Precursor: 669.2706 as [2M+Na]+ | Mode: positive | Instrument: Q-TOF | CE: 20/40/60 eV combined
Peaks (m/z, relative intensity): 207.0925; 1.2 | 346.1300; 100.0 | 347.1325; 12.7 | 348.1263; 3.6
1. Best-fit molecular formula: C16H22ClN3O2
2. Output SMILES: CC(C)NC(=O)CN(C)C1CCN(c2ccccc2Cl)C1=O
